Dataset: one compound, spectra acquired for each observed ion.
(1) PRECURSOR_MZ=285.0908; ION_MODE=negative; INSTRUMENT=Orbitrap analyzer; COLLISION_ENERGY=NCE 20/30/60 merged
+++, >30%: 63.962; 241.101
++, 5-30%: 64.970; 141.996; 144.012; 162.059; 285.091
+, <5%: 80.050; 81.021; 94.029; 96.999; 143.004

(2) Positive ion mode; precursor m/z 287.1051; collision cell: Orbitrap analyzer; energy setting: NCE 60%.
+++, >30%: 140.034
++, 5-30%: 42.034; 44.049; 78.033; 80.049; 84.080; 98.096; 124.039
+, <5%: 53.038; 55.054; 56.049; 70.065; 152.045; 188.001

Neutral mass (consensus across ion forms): 286.0981 from 285.0908 as [M-H]-; 286.0978 from 287.1051 as [M+H]+
Write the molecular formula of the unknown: C12H18N2O4S
Formula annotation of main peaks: from the [M-H]- precursor, 241.101 C11H17N2O2S-; 162.059 C6H12NO2S-; 144.012 C5H6NO2S-; 141.996 C5H4NO2S-; 63.962 O2S-
Which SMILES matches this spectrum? C1CCC(C)CN1S(=O)(=O)c1cc(C(=O)O)n(C)c1
Any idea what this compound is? 1-METHYL-4-[(3-METHYLPIPERIDIN-1-YL)SULFONYL]-1H-PYRROLE-2-CARBOXYLIC ACID
